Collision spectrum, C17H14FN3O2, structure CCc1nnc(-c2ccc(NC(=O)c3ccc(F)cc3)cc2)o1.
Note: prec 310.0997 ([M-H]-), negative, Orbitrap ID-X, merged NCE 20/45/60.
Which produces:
239.0618   1.000
310.0990   0.976 <C17H13FN3O2->
143.0243   0.306 <C8H3N2O->
158.0353   0.086 <C8H4N3O->
253.0649   0.060
41.9980   0.058 <CNO->
95.0296   0.057 <C6H4F->
117.0452   0.049 <C7H5N2->
